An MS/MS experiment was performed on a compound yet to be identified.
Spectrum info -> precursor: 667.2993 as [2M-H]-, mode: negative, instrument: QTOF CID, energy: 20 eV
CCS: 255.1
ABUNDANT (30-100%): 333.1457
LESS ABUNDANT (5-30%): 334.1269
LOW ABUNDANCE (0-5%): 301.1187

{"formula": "C17H22N2O5", "smiles": "COC(=O)Nc1ccc(NC(=O)CC2(C(=O)O)CCCCC2)cc1"}
